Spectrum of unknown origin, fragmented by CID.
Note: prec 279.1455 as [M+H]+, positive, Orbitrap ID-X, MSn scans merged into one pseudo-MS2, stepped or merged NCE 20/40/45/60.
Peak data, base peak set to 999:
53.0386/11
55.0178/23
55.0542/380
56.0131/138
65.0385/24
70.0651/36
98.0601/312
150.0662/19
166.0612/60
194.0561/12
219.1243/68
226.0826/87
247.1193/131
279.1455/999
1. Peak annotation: 247.1193 C12H15N4O2+; 219.1243 C11H15N4O+; 166.0612 C7H8N3O2+; 98.0601 C5H8NO+; 70.0651 C4H8N+; 56.0131 C2H2NO+; 55.0542 C4H7+
2. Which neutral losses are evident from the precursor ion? CH4O (methanol) to 247.1193
3. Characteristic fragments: 70.0651 = pyrrolinium (proline/pyrrolidine immonium)
4. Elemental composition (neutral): C13H18N4O3
5. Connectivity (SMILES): COC(=O)C1CCc2nnc(C(=O)N3CCCC3)n2C1
